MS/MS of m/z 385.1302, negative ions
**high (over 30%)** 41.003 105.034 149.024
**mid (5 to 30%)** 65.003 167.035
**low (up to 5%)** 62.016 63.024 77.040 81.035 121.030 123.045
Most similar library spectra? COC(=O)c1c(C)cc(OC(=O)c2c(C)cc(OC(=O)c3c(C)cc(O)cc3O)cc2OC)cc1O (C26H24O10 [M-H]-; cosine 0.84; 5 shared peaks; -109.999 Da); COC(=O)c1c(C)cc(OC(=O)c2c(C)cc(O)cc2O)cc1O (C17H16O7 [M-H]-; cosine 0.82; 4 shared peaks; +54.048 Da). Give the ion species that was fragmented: [M-H]-. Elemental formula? C21H22O7. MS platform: Orbitrap ID-X, MSn scans merged into one pseudo-MS2. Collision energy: merged NCE 15/20/40/60.
